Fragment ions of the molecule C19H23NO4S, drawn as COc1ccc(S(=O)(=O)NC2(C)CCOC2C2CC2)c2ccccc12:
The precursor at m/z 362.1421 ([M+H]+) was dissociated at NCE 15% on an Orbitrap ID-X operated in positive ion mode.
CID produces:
81.0695:4 [C6H9+]
107.0851:5 [C8H11+]
124.1117:22 [C8H14N+]
125.0957:100 [C8H13O+]
173.0597:4
221.0269:27 [C11H9O3S+]
